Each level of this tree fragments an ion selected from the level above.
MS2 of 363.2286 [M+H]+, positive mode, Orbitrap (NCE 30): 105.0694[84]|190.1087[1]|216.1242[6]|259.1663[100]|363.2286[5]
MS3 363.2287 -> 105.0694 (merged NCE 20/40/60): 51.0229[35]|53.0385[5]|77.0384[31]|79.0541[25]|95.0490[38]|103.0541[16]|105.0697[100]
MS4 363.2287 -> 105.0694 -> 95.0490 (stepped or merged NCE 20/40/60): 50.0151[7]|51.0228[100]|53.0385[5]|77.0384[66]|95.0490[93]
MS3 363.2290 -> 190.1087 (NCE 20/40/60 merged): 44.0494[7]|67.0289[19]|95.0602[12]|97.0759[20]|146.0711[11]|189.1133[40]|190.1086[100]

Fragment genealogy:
C21H27N6+ -(C13H18N6)-> C8H9+
C21H27N6+ -(C12H15N)-> C9H12N5+
What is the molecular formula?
C21H26N6
Structure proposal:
Cc1cc(C)n(-c2cc(N3CCN(C(C)c4ccccc4)CC3)ncn2)n1
Q: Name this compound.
4-(3,5-dimethyl-1H-pyrazol-1-yl)-6-[4-(1-phenylethyl)piperazin-1-yl]pyrimidine
